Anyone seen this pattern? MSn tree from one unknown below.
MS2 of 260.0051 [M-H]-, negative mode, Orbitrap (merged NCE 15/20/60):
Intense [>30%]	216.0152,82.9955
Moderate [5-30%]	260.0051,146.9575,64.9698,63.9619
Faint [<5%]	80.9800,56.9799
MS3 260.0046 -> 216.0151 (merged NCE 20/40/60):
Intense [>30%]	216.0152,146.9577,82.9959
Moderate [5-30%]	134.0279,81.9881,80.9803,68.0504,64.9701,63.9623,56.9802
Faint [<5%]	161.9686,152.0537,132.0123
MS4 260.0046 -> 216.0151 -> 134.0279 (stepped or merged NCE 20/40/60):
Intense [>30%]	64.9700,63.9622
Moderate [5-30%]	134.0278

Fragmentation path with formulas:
C9H10NO4S2- -(CO2)-> C8H10NO2S2- -(C4H2S)-> C4H8NO2S-
1. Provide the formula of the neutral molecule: C9H11NO4S2
2. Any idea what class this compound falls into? Thiophenes / Thiophene carboxylic acids and derivatives
3. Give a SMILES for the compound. O=C(O)c1cc(S(=O)(=O)N2CCCC2)cs1
